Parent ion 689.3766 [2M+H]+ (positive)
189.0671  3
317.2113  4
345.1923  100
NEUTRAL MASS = 344.1848
FORMULA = C18H24N4O3
FRAGMENTS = 345.1923 C18H25N4O3+, 189.0671 C10H9N2O2+
RDBE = 9
GROUPS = amide, lactam, benzene ring, imidazole
NAME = N-(4,4-diethyl-2-oxopyrrolidin-3-yl)-2-ethoxy-1H-1,3-benzodiazole-5-carboxamide
SMILES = CCOc1nc2cc(C(=O)NC3C(=O)NCC3(CC)CC)ccc2[nH]1
INSTRUMENT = Bruker timsTOF Pro 2
COLLISION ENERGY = 20 eV
CCS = 260.1
